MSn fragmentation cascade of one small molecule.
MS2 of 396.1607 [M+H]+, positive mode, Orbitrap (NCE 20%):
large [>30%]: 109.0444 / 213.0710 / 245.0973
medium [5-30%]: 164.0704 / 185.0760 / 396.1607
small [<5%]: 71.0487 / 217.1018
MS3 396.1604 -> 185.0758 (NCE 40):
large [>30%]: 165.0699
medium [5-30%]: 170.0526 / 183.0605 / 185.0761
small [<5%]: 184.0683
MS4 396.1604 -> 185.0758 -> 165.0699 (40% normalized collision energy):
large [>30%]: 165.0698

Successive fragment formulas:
C23H23FNO4+ -(C10H13NO4)-> C13H10F+ -(FH)-> C13H9+
formula	C23H22FNO4
smiles	COc1cccc(CNCc2ccc(C(=O)O)cc2)c1OCc1ccccc1F
